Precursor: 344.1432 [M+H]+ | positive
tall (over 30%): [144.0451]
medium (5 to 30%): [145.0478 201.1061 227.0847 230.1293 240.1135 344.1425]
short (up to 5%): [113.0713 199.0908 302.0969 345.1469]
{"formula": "C18H21N3O2S", "fragments": "230.1293 C13H16N3O+; 227.0847 C10H15N2O2S+; 144.0451 C9H6NO+", "smiles": "C=CCSCC(=O)N1CCN(C(=O)c2cc3ccccc3[nH]2)CC1", "name": "1-[4-(1H-indole-2-carbonyl)piperazin-1-yl]-2-(prop-2-en-1-ylsulfanyl)ethan-1-one", "instrument": "Bruker timsTOF Pro 2", "collision_energy": "20 eV", "ccs": "183.9"}
